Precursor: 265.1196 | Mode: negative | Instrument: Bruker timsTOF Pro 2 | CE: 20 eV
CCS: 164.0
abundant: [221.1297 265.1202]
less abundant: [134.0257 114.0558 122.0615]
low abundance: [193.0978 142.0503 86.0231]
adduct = [M-H]-
candidate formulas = C13H18N2O4 (+0.8 ppm), C13H24ClFS (-0.9 ppm), C11H20F2N2OS (+1.6 ppm), C8H19ClN6O2 (+4.0 ppm); 16 CHNOPSFCl formulas within 10 ppm
formula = C13H18N2O4
fragments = 221.1297 C12H17N2O2-, 134.0257 C7H4NO2-, 114.0558 C5H8NO2-
neutral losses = CO2 (carbon dioxide) to 221.1297
smiles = CCN(CC(=O)O)CC(=O)Nc1cccc(OC)c1
